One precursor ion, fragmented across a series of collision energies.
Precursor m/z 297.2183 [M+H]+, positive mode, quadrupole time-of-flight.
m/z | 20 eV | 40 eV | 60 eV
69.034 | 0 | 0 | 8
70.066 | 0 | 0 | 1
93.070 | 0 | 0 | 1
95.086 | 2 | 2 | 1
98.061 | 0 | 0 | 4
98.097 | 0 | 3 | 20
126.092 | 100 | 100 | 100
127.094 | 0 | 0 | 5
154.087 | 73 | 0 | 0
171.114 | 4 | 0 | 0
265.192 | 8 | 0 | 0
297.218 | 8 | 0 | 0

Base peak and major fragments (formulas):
154.087 C8H12NO2+, 126.092 C7H12NO+, 98.097 C6H12N+
Q: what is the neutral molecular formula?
C16H28N2O3
Canonical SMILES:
CCC(C(=O)NC1CC(C)(OC)C1(C)C)N1CCCC1=O
